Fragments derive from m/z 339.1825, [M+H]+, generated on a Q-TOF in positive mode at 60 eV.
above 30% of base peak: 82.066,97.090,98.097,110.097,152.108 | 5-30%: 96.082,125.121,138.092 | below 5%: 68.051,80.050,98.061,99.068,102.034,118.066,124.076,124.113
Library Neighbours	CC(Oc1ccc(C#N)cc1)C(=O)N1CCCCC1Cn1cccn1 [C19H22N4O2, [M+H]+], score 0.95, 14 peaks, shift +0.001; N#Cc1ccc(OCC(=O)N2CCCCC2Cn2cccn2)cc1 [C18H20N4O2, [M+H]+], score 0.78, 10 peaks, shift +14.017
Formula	C19H22N4O2
Precursor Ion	C19H23N4O2+
Smiles	CC(Oc1cccc(C#N)c1)C(=O)N1CCCCC1Cn1cccn1
